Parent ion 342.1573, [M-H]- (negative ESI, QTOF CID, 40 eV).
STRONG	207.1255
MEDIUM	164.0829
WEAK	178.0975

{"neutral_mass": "343.1644", "formula": "C17H21N5O3", "fragments": "207.1255 C10H15N4O-; 164.0829 C8H10N3O-", "smiles": "CN(C)c1nc(O)cc(C2CCN(C(=O)c3ncoc3C3CC3)C2)n1"}
